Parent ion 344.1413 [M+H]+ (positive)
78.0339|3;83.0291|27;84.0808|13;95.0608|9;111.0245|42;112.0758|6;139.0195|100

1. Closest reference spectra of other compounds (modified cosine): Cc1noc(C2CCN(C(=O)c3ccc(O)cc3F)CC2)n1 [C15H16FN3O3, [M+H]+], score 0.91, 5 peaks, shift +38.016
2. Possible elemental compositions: C11H18FN9OS (+0.3 ppm), C18H18FN3O3 (+2.3 ppm), C16H23FNO4P (-2.5 ppm), C13H24F2NO5P (-5.8 ppm), C17H26ClNO2S (-9.5 ppm); 59 CHNOPSFCl formulas within 10 ppm
3. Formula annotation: C18H18FN3O3
4. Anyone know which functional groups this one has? amide, phenol, benzene ring, pyridine, piperidine, aryl fluoride
5. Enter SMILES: O=C(Nc1ccccn1)C1CCCN(C(=O)c2ccc(O)c(F)c2)C1
6. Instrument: Bruker timsTOF Pro 2
7. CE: 60 eV
8. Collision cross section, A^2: 179.6
